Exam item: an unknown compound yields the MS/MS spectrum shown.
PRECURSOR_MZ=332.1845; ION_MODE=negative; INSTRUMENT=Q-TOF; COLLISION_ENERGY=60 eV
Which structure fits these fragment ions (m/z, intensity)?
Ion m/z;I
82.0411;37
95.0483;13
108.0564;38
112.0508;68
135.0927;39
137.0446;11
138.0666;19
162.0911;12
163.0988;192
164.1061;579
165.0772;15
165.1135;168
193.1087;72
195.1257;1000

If [M-H]- is correct, the neutral compound is 332.1845 + 1.0073 = 333.1918 Da.
Mass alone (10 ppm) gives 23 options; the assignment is C15H23N7O2, error +1.4 ppm, RDBE 8.
Assign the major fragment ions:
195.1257 C9H15N4O-, loss of C6H7N3O
193.1087 C9H13N4O-, loss of C6H9N3O
165.1135 C8H13N4-, loss of C7H9N3O2
163.0988 C8H11N4-, loss of C7H11N3O2
112.0508 C4H6N3O-, loss of C11H16N4O
Cleavage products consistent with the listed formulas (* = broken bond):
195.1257 *N1CCCCC1c1n[nH]c(COC)n1
193.1087 *N1CCCCC1c1n[nH]c(COC)n1
165.1135 *Cc1nc(C2CCCCN2*)n[nH]1
163.0988 *Cc1nc(C2CCCCN2*)n[nH]1
Our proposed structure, COCc1nc(C2CCCCN2C(=O)NCc2ccnn2C)n[nH]1, matches the formula C15H23N7O2.
The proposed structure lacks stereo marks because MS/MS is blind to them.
